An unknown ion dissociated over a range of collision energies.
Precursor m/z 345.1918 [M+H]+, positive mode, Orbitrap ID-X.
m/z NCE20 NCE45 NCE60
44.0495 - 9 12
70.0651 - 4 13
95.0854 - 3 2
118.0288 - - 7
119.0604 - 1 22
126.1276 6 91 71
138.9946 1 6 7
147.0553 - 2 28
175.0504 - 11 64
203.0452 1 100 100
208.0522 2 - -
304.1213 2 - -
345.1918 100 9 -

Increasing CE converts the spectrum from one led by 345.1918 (C18H25N4O3+) to one led by 203.0452 (C10H7N2O3+).
Fragments	203.0452 C10H7N2O3+, 175.0504 C9H7N2O2+, 147.0553 C8H7N2O+, 126.1276 C8H16N+, 119.0604 C7H7N2+, 70.0651 C4H8N+, 44.0495 C2H6N+
Formula	C18H24N4O3
Smiles	C1(CCNC(=O)c2ccc3c(c2)NC(=O)CNC3=O)CCN(C)CC1
Name	N-[2-(1-methylpiperidin-4-yl)ethyl]-2,5-dioxo-2,3,4,5-tetrahydro-1H-1,4-benzodiazepine-8-carboxamide
